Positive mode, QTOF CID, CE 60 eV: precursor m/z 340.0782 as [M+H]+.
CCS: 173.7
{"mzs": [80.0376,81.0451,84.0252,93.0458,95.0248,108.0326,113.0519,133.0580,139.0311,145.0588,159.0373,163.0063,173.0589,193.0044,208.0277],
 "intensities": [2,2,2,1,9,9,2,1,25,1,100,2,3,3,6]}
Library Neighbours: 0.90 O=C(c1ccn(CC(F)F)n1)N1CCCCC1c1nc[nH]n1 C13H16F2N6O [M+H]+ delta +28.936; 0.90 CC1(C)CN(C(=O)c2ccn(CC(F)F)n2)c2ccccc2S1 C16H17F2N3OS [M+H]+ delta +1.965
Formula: C14H12ClF2N5O
Precursor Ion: C14H13ClF2N5O+
Smiles: Cn1c(NC(=O)c2ccn(CC(F)F)n2)nc2cccc(Cl)c21
Name: N-(7-chloro-1-methyl-1H-1,3-benzodiazol-2-yl)-1-(2,2-difluoroethyl)-1H-pyrazole-3-carboxamide
